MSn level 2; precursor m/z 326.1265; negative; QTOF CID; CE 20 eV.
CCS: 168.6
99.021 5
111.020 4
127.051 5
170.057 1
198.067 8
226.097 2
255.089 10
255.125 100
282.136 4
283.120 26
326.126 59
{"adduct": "[M-H]-", "candidate_formulas": "C10H23Cl2N7O (-1.0 ppm), C16H17N5O3 (+1.9 ppm), C16H25NO2S2 (+3.4 ppm), C11H17F4N5O2 (+5.9 ppm); 41 CHNOPSFCl formulas within 10 ppm", "formula": "C16H17N5O3", "fragments": "283.120 C15H15N4O2-; 282.136 C15H16N5O-; 255.125 C14H15N4O-; 198.067 C11H8N3O-; 127.051 C5H7N2O2-; 111.020 C4H3N2O2-; 99.021 C3H3N2O2-", "neutral_losses": "CHNO (isocyanic acid) to 283.120", "name": "3-(2,5-dioxoimidazolidin-4-yl)-N-{[4-(1H-pyrazol-5-yl)phenyl]methyl}propanamide", "smiles": "O=C(CCC1NC(=O)NC1=O)NCc1ccc(-c2ccn[nH]2)cc1"}
